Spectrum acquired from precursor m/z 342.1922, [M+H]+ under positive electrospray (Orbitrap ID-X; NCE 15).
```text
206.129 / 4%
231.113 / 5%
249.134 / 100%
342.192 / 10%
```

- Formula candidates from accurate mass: C14H28FNO7 (-0.2 ppm), C18H31NOS2 (+0.6 ppm), C18H23N5O2 (-0.7 ppm), C15H29F2NO3S (+3.8 ppm); 15 CHNOPSFCl formulas within 5 ppm
- What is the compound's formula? C18H23N5O2
- Parent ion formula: C18H24N5O2+
- For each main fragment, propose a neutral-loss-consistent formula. 249.134 C12H17N4O2+; 231.113 C13H15N2O2+; 206.129 C11H16N3O+
- Can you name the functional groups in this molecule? amide; urea; benzene ring; piperidine; pyrazole
- Inferred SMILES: n1(C)cc(N(C)C(=O)C2CCCN(C(=O)Nc3ccccc3)C2)cn1
